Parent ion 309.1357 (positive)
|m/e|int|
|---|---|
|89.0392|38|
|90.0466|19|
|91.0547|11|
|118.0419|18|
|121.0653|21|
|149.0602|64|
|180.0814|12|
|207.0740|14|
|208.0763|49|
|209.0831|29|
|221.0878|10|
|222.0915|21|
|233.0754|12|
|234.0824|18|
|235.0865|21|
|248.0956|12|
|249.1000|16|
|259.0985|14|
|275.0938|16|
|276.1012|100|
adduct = [M+H]+
formula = C17H16N4O2
diagnostic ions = 91.0547 = benzyl/tropylium
rdbe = 12
smiles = COCc1cccc(C(=O)Nc2cccc(-c3nnc[nH]3)c2)c1
name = 3-(methoxymethyl)-N-[3-(4H-1,2,4-triazol-3-yl)phenyl]benzamide
instrument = Bruker timsTOF Pro 2
collision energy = 40 eV
ccs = 180.7
